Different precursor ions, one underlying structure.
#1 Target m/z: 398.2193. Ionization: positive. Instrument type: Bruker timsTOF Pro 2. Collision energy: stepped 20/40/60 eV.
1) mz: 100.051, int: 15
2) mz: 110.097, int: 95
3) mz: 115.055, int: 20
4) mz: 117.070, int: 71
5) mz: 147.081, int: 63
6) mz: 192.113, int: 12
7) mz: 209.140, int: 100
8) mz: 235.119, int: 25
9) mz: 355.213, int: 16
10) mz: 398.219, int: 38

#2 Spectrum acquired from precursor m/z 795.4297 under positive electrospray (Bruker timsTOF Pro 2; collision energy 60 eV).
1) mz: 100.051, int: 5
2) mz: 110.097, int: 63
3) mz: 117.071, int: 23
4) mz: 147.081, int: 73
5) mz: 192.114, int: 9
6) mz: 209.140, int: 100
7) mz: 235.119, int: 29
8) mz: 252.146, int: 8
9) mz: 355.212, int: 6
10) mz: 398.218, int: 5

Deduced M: 397.2120 from 398.2193 as [M+H]+, 397.2112 from 795.4297 as [2M+H]+.
Based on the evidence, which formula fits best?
C21H27N5O3
Main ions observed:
from the [M+H]+ precursor, 235.119 C11H15N4O2+, 209.140 C10H17N4O+, 147.081 C10H11O+, 117.070 C9H9+, 110.097 C7H12N+
Deduced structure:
Cn1c(C2C(C3CC3)CCN2C(=O)NCc2cccc3c2CCOC3)n[nH]c1=O
